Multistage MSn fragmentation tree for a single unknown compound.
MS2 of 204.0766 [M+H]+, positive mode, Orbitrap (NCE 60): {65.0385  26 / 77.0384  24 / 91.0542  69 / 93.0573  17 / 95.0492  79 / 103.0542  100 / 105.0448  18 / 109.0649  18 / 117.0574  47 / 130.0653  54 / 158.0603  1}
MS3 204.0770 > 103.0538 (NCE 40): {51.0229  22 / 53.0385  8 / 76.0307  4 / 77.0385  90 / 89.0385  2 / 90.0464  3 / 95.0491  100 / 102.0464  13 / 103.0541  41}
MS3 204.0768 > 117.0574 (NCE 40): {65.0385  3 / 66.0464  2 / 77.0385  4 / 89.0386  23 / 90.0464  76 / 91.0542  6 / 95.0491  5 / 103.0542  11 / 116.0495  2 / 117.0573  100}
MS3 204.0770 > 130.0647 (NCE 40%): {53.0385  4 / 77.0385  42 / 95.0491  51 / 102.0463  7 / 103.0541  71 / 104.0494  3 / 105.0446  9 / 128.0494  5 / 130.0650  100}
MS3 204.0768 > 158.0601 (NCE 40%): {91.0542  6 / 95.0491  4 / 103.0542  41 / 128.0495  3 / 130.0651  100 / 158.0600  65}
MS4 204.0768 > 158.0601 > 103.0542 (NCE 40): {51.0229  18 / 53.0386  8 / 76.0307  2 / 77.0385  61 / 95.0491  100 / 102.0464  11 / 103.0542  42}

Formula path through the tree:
C10H10N3O2+ -(H2N2O)-> C10H8NO+ -(C2HNO)-> C8H7+
Formula: C10H9N3O2
Smiles: Cc1cccc(-n2cc(C(=O)O)nn2)c1
Name: 1-(3-methylphenyl)-1H-1,2,3-triazole-4-carboxylic acid
